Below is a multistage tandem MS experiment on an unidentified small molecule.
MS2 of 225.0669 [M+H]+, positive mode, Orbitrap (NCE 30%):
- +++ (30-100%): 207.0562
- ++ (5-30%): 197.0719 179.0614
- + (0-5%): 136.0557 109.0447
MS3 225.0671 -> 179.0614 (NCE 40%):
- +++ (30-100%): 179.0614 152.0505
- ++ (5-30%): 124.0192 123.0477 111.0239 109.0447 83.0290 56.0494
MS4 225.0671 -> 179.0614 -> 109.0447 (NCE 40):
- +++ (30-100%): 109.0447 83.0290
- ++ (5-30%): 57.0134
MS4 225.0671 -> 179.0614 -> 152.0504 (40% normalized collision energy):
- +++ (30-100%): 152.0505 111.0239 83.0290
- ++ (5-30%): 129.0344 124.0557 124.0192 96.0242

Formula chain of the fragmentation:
C10H10FN2O3+ -(CH2O2)-> C9H8FN2O+ -(CHN)-> C8H7FNO+
1. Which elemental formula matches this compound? C10H9FN2O3
2. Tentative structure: O=C(O)c1cc(N2CCNC2=O)ccc1F
